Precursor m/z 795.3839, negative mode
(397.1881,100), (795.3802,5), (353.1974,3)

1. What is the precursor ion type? [2M-H]-
2. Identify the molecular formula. C21H26N4O4
3. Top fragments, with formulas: 397.1881 C21H25N4O4-
4. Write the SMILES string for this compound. c1(C)c(CCC(=O)O)c(C)nn1-c1ccc(C(=O)N2CCCC2C(=O)NC)cc1
5. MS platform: Bruker timsTOF Pro 2
6. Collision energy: stepped 20/40/60 eV
7. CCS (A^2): 269.2
